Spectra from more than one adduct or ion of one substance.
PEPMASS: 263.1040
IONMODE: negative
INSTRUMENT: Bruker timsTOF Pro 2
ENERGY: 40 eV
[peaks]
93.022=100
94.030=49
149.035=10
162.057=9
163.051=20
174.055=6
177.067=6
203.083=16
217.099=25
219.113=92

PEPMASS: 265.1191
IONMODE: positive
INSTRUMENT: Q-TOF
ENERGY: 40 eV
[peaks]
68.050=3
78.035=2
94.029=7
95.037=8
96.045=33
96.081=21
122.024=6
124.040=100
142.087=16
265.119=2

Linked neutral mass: 264.1113 from 263.1040 as [M-H]-, 264.1118 from 265.1191 as [M+H]+
FORMULA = C13H16N2O4
FRAGMENTS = from the [M+H]+ precursor, 142.087 C7H12NO2+, 124.040 C6H6NO2+, 96.081 C6H10N+, 96.045 C5H6NO+, 95.037 C5H5NO+
SMILES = O=C(O)C1CCN(C(=O)c2cncc(O)c2)C(C)C1
